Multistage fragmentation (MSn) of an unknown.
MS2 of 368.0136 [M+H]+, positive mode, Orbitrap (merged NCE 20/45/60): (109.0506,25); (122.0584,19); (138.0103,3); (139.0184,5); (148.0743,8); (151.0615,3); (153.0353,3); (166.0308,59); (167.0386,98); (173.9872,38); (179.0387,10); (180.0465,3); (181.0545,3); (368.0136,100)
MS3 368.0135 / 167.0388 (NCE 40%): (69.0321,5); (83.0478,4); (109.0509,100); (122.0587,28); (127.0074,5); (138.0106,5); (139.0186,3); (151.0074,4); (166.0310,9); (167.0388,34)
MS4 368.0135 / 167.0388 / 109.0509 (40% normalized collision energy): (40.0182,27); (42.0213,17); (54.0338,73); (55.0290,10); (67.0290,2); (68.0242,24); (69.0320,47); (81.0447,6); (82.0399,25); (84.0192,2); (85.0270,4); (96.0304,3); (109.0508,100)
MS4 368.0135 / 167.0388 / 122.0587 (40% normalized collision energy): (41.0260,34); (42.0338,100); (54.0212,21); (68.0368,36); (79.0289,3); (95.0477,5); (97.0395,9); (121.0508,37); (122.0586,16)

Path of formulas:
C14H12Cl2N5OS+, minus C8H5Cl2NO gives C6H7N4S+, minus C2H2S gives C4H5N4+
C14H12Cl2N5OS+, minus C8H5Cl2NO gives C6H7N4S+, minus CHS gives C5H6N4+
Candidate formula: C14H11Cl2N5OS
What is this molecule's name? N-(2,6-dichlorophenyl)-2-[(7-methyl[1,2,4]triazolo[4,3-a]pyrimidin-5-yl)sulfanyl]acetamide
Annotated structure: Cc1cc(SCC(=O)Nc2c(Cl)cccc2Cl)n2cnnc2n1
